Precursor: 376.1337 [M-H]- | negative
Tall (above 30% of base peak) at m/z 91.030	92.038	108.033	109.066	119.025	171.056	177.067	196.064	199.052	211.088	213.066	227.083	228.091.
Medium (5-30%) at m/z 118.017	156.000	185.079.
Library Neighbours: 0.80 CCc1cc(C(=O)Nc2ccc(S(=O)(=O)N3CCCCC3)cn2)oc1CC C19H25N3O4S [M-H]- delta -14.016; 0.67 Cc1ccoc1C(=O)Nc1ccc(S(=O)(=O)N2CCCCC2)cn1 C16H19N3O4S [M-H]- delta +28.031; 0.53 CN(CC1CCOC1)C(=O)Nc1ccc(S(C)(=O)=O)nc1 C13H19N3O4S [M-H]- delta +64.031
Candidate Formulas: C18H23N3O4S (+0.1 ppm), C13H23F4N3O3S (+3.6 ppm), C15H30ClF2NOS2 (-4.1 ppm), C15H25Cl2N5O2 (+6.5 ppm); 95 CHNOPSFCl formulas within 10 ppm
Formula: C18H23N3O4S
Precursor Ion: C18H22N3O4S-
Fragments: 228.091 C13H12N2O2-; 211.088 C13H11N2O-; 199.052 C11H7N2O2-; 171.056 C10H7N2O-; 91.030 C5H3N2-
Smiles: CCc1oc(C(=O)Nc2ccc(S(=O)(=O)N3CCCCC3)cn2)cc1C
Instrument: Bruker timsTOF Pro 2
Collision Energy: 60 eV
Ccs: 202.6
